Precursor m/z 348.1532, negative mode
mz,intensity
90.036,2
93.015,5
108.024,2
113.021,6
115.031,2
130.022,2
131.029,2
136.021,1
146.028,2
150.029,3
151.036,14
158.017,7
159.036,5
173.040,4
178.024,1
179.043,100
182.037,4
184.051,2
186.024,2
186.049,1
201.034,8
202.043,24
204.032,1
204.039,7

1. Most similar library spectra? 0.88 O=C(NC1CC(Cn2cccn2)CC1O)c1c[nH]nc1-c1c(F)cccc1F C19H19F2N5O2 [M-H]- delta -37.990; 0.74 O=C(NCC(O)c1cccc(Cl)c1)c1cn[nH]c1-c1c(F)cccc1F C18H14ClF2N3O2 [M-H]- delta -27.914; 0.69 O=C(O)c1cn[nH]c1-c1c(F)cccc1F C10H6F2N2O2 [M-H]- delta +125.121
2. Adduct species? [M-H]-
3. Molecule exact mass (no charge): 349.1602
4. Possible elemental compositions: C18H21F2N3O2 (+0.8 ppm), C24H19N3 (+7.4 ppm), C14H27ClF3NO3 (-7.7 ppm), C17H29Cl2NO2 (+8.4 ppm), C14H17F2N9 (+8.5 ppm); 50 CHNOPSFCl formulas within 10 ppm
5. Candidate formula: C18H21F2N3O2
6. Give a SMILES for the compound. CC1(C)CC(NC(=O)c2c[nH]nc2-c2c(F)cccc2F)C(C)(C)O1
7. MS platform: Bruker timsTOF Pro 2
8. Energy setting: 60 eV
9. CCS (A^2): 183.9
